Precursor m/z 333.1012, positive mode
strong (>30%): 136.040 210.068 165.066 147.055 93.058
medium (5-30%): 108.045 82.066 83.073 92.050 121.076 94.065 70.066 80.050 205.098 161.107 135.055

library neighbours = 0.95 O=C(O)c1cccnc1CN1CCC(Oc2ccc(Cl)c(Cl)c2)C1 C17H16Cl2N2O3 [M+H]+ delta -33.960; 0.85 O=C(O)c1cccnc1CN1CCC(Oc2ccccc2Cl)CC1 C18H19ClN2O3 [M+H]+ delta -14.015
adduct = [M+H]+
formula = C17H17ClN2O3
fragments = 210.068 C11H13ClNO+; 165.066 C8H9N2O2+; 136.040 C7H6NO2+
diagnostic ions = 70.066 = pyrrolinium (proline/pyrrolidine immonium)
rdbe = 10
smiles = O=C(O)c1cccnc1CN1CCC(Oc2ccccc2Cl)C1
instrument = Bruker timsTOF Pro 2
collision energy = 40 eV
ccs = 172.8
